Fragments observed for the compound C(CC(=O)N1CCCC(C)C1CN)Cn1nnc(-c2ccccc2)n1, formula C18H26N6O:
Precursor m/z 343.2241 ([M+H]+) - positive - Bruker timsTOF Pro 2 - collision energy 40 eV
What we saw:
ions <- data.frame(mz = c(98.0968, 105.0344, 110.0968, 112.1126, 152.1315, 179.1552, 187.0872, 196.1815, 204.1140, 315.2189),
  y = c(21, 38, 23, 70, 21, 186, 999, 74, 47, 25),
  label = c("C6H12N+", "C7H5O+", "C7H12N+", "C7H14N+", "C9H16N2+", "C11H19N2+", NA, NA, NA, NA))
CCS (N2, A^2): 176.7
